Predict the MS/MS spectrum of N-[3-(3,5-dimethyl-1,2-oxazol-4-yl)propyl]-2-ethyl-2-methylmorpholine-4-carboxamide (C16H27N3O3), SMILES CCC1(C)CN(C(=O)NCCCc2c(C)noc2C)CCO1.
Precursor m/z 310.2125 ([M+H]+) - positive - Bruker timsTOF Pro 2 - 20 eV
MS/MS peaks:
130.123 100 C7H16NO+
155.118 6 C8H15N2O+
156.102 3 C8H14NO2+
181.097 8 C9H13N2O2+
242.152 5 C11H20N3O3+
310.213 47 C16H28N3O3+
CCS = 172.2
